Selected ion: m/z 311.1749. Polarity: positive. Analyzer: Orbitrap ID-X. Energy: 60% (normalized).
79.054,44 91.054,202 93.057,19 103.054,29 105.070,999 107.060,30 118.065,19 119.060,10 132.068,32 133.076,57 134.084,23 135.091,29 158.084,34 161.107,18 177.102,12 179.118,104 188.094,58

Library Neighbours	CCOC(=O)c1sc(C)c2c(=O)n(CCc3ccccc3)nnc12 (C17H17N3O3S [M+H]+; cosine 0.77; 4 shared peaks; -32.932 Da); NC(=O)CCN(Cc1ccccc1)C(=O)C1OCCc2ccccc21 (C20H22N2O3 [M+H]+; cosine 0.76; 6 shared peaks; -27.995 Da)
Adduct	[M+H]+
Formula	C19H22N2O2
Rdbe	10
Groups	amide, aniline nitrogen, benzene ring, morpholine
Smiles	c1(NC(=O)CCc2ccccc2)ccccc1N1CCOCC1
